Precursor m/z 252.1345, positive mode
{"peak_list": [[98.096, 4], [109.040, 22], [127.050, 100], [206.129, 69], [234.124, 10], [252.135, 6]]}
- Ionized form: [M+H]+
- Elemental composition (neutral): C12H17N3O3
- Which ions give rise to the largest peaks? 234.124 C12H16N3O2+; 206.129 C11H16N3O+; 109.040 C5H5N2O+; 98.096 C6H12N+
- Identify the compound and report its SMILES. Cn1cnc(C(=O)N2CCCC(C)(C(=O)O)C2)c1
- Instrument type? Orbitrap ID-X
- Which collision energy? 30% (normalized)
